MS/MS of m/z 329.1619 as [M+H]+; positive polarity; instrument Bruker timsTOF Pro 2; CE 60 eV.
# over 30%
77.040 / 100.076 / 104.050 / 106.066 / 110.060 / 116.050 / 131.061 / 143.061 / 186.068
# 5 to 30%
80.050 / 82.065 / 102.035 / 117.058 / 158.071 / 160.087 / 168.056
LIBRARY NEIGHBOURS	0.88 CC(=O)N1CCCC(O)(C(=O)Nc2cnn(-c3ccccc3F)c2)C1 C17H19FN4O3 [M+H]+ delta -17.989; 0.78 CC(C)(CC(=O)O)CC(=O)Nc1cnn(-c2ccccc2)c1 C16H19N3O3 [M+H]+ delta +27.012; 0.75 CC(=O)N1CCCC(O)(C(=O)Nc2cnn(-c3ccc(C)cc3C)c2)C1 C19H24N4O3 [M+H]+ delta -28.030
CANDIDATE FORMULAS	C11H26Cl2N6O (+0.3 ppm), C17H20N4O3 (+3.3 ppm), C17H20F4N2 (-5.0 ppm), C22H20N2O (-9.0 ppm); 43 CHNOPSFCl formulas within 10 ppm
FORMULA	C17H20N4O3
SMILES	CC(=O)N1CCCC(O)(C(=O)Nc2cnn(-c3ccccc3)c2)C1
NAME	1-acetyl-3-hydroxy-N-(1-phenyl-1H-pyrazol-4-yl)piperidine-3-carboxamide
